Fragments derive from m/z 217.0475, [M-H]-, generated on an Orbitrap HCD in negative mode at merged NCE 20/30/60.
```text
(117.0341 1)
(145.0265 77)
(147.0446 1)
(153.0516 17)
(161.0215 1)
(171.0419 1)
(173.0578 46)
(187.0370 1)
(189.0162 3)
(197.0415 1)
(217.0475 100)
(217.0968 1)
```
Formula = C10H9F3O2
Precursor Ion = C10H8F3O2-
Smiles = O=C(O)CCc1cccc(C(F)(F)F)c1
